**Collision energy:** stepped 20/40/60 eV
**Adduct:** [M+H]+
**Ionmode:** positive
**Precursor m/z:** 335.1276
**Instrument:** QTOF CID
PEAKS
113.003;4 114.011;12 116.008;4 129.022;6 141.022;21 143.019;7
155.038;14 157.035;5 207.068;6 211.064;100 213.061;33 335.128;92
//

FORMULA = C16H19ClN4O2
GROUPS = alcohol, pyridine, piperidine, aryl chloride
SMILES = OC1(Cc2nc(C3CC3)no2)CCCN(c2ccncc2Cl)C1
